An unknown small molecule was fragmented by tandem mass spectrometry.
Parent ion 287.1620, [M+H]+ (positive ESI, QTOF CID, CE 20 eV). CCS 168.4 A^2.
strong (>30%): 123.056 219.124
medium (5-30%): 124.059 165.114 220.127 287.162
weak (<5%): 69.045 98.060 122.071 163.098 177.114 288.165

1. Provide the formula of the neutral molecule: C14H18N6O
2. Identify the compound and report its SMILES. O=C(CCn1cccn1)N1CCN(c2ncccn2)CC1
